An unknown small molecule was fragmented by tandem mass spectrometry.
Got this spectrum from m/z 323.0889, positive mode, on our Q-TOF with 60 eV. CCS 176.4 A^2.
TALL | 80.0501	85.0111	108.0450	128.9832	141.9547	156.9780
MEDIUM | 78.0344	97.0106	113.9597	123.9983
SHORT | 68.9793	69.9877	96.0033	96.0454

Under [M+H]+, neutral M equals 323.0889 - 1.0073 = 322.0816 Da.
Got 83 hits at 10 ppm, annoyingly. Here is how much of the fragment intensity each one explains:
C12H19FN2O3S2 -1.5 ppm, 100%
C15H18N2O2S2 +2.0 ppm, 100%
C13H23O3PS2 -3.1 ppm, 70%
C14H23ClO2S2 -3.7 ppm, 70%
Result: C15H18N2O2S2 (+2.0 ppm, RDBE 8). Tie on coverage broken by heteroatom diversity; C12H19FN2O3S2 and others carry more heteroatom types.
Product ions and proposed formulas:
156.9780 C6H5OS2+, loss of C9H14N2O
141.9547 C5H2OS2+, loss of C10H17N2O
128.9832 C5H5S2+, loss of C10H14N2O2
113.9597 C4H2S2+, loss of C11H17N2O2
108.0450 C6H6NO+, loss of C9H13NOS2
85.0111 C4H5S+, loss of C11H14N2O2S
80.0501 C5H6N+, loss of C10H13NO2S2
Pretty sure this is CCCOc1ncccc1CNC(=O)c1sccc1SC - formula checks out as C15H18N2O2S2.
